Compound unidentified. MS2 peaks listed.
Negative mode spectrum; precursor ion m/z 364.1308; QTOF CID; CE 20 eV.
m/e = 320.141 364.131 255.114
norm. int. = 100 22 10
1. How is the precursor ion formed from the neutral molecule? [M-H]-
2. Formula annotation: C20H19N3O4
3. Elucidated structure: Cc1c(C(=O)O)cnn1-c1ccc(C(=O)N2CCCC2c2ccco2)cc1
